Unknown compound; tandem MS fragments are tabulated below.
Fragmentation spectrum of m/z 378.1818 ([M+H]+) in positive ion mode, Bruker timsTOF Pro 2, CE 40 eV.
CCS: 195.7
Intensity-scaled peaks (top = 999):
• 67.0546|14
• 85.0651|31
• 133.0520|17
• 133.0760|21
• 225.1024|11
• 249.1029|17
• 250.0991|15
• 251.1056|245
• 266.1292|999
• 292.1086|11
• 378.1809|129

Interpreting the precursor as [M+H]+ gives M = 378.1818 - 1.0073, i.e. 377.1745 Da.
formula_candidates=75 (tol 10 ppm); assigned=C22H23N3O3; error=+1.5 ppm; rdbe=13
Top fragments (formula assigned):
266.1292 C16H16N3O+, loss of C6H8O2
85.0651 C5H9O+, loss of C17H15N3O2
Bond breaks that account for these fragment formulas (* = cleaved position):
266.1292 *Nc1cc(-c2ccccc2OC)nn1-c1ccccc1
85.0651 *C1CCOCC1
The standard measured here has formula C22H23N3O3 and structure COc1ccccc1-c1cc(NC(=O)C2CCOCC2)n(-c2ccccc2)n1.
